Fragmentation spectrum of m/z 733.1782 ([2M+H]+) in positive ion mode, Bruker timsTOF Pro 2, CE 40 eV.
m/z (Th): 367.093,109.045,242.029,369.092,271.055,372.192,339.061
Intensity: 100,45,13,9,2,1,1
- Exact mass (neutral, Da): 366.0850
- Assigned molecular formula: C17H16F2N2O3S
- MS2 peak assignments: 109.045 C7H6F+
- Peaks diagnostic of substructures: 109.045 = fluorobenzyl
- SMILES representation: O=C(NCc1ccc(F)cc1)c1ccc(F)c(S(=O)(=O)N2CCC2)c1
